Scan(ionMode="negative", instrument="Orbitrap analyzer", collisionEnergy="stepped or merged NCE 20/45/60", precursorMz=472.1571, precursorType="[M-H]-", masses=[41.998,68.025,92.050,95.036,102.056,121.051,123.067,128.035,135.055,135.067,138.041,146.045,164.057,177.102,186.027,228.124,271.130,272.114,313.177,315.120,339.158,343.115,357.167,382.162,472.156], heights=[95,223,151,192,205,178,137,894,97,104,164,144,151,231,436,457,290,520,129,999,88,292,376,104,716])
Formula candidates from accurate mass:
C11H28ClF3N9O4P (+0.3 ppm), C21H24FN7O3S (-0.3 ppm), C14H27ClF2N9O3P (+2.7 ppm), C20H23N7O7 (-3.2 ppm), C11H31ClF2N9O3PS (-4.4 ppm); 127 CHNOPSFCl formulas within 5 ppm
Molecular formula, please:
C20H23N7O7
Can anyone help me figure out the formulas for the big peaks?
357.167 C17H21N6O3-; 343.115 C15H15N6O4-; 177.102 C10H13N2O-; 128.035 C5H6NO3-; 102.056 C4H8NO2-
What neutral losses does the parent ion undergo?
C5H7NO3 (pyroglutamic acid) to 343.115
Assign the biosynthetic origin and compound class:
Alkaloids > Pseudoalkaloids > pteridine alkaloids
Does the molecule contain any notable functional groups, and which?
carboxylic acid; amide; aniline nitrogen; benzene ring; pyrimidine
What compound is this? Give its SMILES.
Nc1nc(=O)c2c([nH]1)NCC(CNc1ccc(C(=O)NC(CCC(=O)O)C(=O)O)cc1)N2C=O
What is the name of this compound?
Calcium levofolinate
Taxonomic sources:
Homo sapiens
